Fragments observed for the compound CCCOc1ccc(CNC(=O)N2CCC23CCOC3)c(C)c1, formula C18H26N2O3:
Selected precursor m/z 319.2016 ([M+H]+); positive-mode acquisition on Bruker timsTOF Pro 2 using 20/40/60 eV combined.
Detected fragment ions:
          m/z    norm. int.
      69.0705            29
      75.0558            22
      77.0390            89
      83.0497            25
      91.0545            63
      95.0496            73
      97.0652           287
     103.0546            22
     112.0760           182
     121.0652           999
     140.0709           277
     163.1120           268
     169.0976           322
Ion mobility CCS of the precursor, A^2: 187.3
